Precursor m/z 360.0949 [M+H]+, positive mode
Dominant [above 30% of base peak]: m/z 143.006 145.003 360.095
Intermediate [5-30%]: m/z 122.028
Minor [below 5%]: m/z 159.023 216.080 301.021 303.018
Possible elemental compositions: C15H19ClFN3O2S (+1.6 ppm), C13H21ClF2NO4P (+3.2 ppm), C8H16ClF2N9OS (+5.9 ppm); 107 CHNOPSFCl formulas within 10 ppm. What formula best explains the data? C15H19ClFN3O2S. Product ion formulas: 143.006 C7H5ClF+; 122.028 C3H8NO2S+. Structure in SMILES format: CCN(C)S(=O)(=O)c1c(C)nn(Cc2ccc(Cl)cc2F)c1C. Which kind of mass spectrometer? Bruker timsTOF Pro 2. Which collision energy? 20 eV. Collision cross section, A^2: 179.6.
